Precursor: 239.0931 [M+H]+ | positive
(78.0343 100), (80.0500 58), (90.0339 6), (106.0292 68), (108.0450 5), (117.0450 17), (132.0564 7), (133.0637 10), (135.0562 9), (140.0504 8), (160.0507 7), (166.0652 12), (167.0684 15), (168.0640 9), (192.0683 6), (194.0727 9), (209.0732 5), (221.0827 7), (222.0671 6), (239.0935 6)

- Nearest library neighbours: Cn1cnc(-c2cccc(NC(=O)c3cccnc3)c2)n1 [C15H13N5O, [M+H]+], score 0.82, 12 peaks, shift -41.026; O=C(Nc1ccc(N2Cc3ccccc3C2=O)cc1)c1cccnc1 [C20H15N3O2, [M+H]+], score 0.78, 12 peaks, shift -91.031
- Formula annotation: C13H10N4O
- Predicted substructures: amide, benzene ring, pyridine, pyrazole
- Identify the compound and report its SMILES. O=C(Nc1ccc2cn[nH]c2c1)c1cccnc1
- Which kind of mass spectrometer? Bruker timsTOF Pro 2
- Collision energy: 40 eV
- CCS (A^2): 161.2
